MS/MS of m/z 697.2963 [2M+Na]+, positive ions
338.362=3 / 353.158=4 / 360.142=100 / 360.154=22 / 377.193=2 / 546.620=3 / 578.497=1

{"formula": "C18H19N5O2", "instrument": "Bruker timsTOF Pro 2", "collision_energy": "40 eV", "ccs": "290.6"}
